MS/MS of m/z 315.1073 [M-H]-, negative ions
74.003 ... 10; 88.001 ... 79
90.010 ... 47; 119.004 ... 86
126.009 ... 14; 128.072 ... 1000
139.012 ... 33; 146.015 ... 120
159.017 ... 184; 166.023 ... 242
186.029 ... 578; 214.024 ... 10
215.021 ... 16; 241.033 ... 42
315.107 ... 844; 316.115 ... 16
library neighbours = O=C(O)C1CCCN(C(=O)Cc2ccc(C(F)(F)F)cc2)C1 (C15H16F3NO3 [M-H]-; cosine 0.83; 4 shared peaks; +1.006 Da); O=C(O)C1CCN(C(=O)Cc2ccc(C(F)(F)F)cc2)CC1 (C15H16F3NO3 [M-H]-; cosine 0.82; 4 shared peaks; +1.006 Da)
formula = C13H15F3N4O2
fragments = 186.029 C7H3F3N3-; 166.023 C7H2F2N3-; 146.015 C7HFN3-; 128.072 C6H10NO2-
groups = amide, alcohol, imidazole, trifluoromethyl
smiles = CC(C)C(CO)NC(=O)c1nc(C(F)(F)F)n2ccncc12
instrument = Bruker timsTOF Pro 2
collision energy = 20/40/60 eV combined
ccs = 169.5
